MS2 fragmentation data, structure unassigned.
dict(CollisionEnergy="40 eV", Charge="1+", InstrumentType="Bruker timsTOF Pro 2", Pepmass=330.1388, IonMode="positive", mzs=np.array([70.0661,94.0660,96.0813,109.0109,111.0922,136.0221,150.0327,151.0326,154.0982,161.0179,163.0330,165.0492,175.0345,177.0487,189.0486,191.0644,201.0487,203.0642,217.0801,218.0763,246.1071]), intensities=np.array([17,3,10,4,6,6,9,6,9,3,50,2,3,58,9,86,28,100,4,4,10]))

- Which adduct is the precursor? [M+H]+
- Neutral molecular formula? C16H19N5OS
- Inferred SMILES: Cc1nc(CN2CCCN(c3nc4ccccc4s3)CC2)no1
